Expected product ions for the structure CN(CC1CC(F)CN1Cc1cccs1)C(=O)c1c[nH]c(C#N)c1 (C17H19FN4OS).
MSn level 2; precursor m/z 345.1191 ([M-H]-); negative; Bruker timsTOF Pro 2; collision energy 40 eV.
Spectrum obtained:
90.023/42 91.031/3 [C5H3N2-] 104.038/7 [C6H4N2-] 118.018/84 [C6H2N2O-] 146.036/11 [C7H4N3O-] 148.053/5 [C7H6N3O-]
160.052/100 [C8H6N3O-] 325.113/3 [C17H17N4OS-] 345.120/27 [C17H18FN4OS-]
CCS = 182.8
